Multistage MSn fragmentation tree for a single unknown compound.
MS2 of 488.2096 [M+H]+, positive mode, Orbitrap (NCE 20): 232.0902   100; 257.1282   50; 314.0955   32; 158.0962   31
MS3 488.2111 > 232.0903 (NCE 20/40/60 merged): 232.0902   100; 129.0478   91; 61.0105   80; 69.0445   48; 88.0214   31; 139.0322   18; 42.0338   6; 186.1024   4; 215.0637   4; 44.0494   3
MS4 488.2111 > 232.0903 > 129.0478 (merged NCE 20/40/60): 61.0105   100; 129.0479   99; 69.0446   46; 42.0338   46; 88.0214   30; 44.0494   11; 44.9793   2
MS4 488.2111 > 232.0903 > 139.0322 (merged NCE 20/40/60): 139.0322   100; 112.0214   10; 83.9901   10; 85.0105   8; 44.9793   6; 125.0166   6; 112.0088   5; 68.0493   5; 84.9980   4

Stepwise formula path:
C27H30N5O2S+ -(C15H16N2O2)-> C12H14N3S+ -(C7H5N)-> C5H9N2S+
C27H30N5O2S+ -(C15H16N2O2)-> C12H14N3S+ -(C6H7N)-> C6H7N2S+
Question: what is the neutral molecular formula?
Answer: C27H29N5O2S
Question: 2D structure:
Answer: Cc1ccc2[nH]cc(CCNC(=O)CCC(=O)N3CCSc4c3c(C)nn4-c3ccccc3)c2c1
